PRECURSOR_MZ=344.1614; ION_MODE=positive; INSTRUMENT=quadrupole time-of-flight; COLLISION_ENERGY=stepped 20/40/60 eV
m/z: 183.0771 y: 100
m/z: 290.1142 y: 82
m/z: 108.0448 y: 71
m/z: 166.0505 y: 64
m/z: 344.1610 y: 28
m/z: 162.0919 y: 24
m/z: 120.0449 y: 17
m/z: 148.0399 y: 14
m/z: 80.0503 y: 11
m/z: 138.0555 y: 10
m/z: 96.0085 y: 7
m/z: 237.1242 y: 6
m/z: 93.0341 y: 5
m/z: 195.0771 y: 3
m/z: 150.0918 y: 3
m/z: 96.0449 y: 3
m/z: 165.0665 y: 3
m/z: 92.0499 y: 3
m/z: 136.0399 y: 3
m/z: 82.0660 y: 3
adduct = [M+H]+
formula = C18H21N3O4
smiles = O=C(NCc1ccc(OCC2CC2)nc1)c1ncoc1C1CCCO1
